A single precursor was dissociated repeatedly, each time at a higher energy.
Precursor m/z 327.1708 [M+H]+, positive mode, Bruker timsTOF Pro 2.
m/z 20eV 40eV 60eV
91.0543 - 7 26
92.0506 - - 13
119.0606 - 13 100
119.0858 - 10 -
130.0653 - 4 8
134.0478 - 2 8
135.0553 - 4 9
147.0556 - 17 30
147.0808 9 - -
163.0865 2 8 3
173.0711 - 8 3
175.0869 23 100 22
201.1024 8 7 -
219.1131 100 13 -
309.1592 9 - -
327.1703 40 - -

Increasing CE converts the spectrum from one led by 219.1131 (C12H15N2O2+) to one led by 119.0606 (C7H7N2+).
1. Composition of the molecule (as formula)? C19H22N2O3
2. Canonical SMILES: CCn1c(=O)n(CC(O)COc2cccc(C)c2)c2ccccc21
